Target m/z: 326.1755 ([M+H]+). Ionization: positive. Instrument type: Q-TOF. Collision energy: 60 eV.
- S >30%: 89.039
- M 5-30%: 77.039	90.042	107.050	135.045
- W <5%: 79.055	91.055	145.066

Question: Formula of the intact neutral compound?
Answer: C20H23NO3
Question: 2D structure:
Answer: COc1ccc2c(c1)C(C)CN(C(=O)c1cccc(CO)c1)CC2
